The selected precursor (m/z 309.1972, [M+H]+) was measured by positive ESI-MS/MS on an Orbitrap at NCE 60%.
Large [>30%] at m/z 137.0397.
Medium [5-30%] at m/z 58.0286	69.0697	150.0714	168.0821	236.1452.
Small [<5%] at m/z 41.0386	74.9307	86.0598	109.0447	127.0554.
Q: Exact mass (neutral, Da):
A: 308.1900
Q: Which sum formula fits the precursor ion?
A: C17H26FN2O2+
Q: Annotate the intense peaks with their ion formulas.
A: 236.1452 C14H19FNO+, 168.0821 C9H11FNO+, 150.0714 C9H9FN+, 137.0397 C8H6FO+, 109.0447 C7H6F+, 69.0697 C5H9+, 58.0286 C2H4NO+
Q: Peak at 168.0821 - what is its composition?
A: C9H11FNO+
Q: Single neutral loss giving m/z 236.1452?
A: C3H7NO
Q: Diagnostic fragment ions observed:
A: 109.0447 = fluorobenzyl
Q: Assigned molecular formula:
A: C17H25FN2O2
Q: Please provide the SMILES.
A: Cc1cc(C(=O)N(C)C(CN2CC(O)C2)C(C)C)ccc1F
Q: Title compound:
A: CCR2 antagonist 3
